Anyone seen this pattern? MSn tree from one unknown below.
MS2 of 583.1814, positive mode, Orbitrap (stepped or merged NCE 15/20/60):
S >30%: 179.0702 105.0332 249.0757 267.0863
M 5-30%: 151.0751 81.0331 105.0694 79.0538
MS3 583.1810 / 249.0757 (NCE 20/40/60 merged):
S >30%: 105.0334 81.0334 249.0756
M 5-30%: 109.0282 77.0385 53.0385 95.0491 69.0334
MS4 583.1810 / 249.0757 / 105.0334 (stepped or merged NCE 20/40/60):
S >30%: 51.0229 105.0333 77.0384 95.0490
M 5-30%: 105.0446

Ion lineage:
C30H31O12+, minus C17H18O7 gives C13H13O5+, minus C6H8O4 gives C7H5O+
ADDUCT	[M+H-H2O]+
FORMULA	C30H32O13
SMILES	CC12CC3(O)OC(O1)C1(COC(=O)c4ccc(O)cc4)C3CC21OC1OC(COC(=O)c2ccccc2)C(O)C(O)C1O
NAME	Benzoyloxypaeoniflorin
